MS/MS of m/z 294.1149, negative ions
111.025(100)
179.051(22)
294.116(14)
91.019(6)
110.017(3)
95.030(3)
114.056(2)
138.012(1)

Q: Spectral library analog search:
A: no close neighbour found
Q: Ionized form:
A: [M-H]-
Q: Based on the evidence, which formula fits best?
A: C15H18FNO4
Q: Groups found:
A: carboxylic acid, amide, benzene ring, pyrrolidine, aryl fluoride
Q: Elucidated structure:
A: CCC(Oc1ccccc1F)C(=O)N1CCCC1C(=O)O
Q: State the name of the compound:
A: 1-[2-(2-fluorophenoxy)butanoyl]pyrrolidine-2-carboxylic acid
Q: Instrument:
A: Bruker timsTOF Pro 2
Q: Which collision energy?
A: 20/40/60 eV combined
Q: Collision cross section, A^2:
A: 168.6
